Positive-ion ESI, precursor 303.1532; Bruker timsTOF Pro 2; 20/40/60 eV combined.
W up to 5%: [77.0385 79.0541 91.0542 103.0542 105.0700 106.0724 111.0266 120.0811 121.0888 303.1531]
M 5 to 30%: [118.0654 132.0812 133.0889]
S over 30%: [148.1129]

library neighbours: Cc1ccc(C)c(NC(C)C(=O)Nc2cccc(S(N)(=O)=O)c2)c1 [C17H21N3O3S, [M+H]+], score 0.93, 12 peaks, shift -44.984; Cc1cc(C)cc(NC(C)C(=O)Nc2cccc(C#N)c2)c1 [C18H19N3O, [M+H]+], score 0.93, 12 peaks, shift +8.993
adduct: [M+H]+
neutral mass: 302.1453
candidate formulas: C12H25F2O4P (+0.2 ppm), C13H25ClF2O3 (-0.3 ppm), C17H22N2OS (+2.1 ppm), C9H18N8O4 (+2.7 ppm), C18H23O2P (+7.8 ppm); 34 CHNOPSFCl formulas within 10 ppm
formula: C17H22N2OS
fragments: 148.1129 C10H14N+, 133.0889 C9H11N+, 132.0812 C9H10N+, 118.0654 C8H8N+, 105.0700 C8H9+
diagnostic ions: 77.0385 = phenyl
smiles: Cc1cc(C)cc(NC(C)C(=O)NCCc2cccs2)c1
